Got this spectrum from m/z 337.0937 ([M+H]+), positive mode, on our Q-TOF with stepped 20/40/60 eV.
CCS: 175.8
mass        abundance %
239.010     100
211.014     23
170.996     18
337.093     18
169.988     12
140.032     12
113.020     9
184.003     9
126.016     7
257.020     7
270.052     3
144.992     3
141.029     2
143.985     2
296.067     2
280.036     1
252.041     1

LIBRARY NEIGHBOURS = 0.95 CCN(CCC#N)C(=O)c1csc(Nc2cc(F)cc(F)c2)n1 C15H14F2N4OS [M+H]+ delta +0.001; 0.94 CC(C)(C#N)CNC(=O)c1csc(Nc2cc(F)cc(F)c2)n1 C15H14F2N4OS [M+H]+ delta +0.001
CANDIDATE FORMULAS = C10H17F4N2O4P (+0.6 ppm), C13H21Cl2F3O2 (-1.9 ppm), C15H14F2N4OS (+2.3 ppm), C19H16ClF3 (-8.4 ppm); 94 CHNOPSFCl formulas within 10 ppm
FORMULA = C15H14F2N4OS
PRECURSOR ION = C15H15F2N4OS+
FRAGMENTS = 270.052 C11H10F2N3OS+, 257.020 C13H6FN2OS+, 239.010 C10H5F2N2OS+, 211.014 C9H5F2N2S+, 126.016 C6H2F2N+, 113.020 C6H3F2+
SMILES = CC(CC#N)N(C)C(=O)c1csc(Nc2cc(F)cc(F)c2)n1
